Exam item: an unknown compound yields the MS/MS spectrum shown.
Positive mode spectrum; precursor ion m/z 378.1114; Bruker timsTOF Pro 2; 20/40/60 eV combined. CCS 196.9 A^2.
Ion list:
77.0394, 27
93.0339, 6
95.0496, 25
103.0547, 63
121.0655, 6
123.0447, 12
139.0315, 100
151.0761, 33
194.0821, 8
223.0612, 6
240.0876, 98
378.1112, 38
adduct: [M+H]+
formula: C19H20ClNO5
smiles: CCOc1cc(C(=O)NC(C)c2cccc(Cl)c2)ccc1OCC(=O)O
